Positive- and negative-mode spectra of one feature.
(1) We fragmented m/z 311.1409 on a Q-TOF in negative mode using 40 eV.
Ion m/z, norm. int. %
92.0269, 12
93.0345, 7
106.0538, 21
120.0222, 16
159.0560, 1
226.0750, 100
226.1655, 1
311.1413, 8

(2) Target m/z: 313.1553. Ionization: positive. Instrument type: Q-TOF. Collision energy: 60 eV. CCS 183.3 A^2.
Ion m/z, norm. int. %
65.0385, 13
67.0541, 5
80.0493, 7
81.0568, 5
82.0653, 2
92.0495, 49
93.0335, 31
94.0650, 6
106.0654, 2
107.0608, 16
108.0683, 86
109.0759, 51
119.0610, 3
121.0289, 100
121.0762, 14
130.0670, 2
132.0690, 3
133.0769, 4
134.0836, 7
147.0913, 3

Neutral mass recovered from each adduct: 312.1482 from 311.1409 as [M-H]-; 312.1480 from 313.1553 as [M+H]+.
What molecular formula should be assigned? C18H20N2O3. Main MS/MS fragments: from the [M-H]- precursor, 226.0750 C13H10N2O2-; 120.0222 C7H4O2-; 106.0538 C6H6N2-; 93.0345 C6H5O-; 92.0269 C6H4O-. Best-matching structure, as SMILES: O=C(Nc1ccc(NC2CCOCC2)cc1)c1ccccc1O.
